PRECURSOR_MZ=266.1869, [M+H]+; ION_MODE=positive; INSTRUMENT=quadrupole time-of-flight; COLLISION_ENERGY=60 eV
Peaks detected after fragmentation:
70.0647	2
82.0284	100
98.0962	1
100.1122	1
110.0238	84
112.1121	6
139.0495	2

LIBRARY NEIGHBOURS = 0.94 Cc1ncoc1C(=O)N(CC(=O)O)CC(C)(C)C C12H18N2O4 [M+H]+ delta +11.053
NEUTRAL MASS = 265.1790
FORMULA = C14H23N3O2
FRAGMENTS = 112.1121 C7H14N+; 110.0238 C5H4NO2+; 82.0284 C4H4NO+
NAME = 3-methyl-N-[3-(4-methylpiperidin-1-yl)propyl]-1,2-oxazole-5-carboxamide
SMILES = Cc1cc(C(=O)NCCCN2CCC(C)CC2)on1
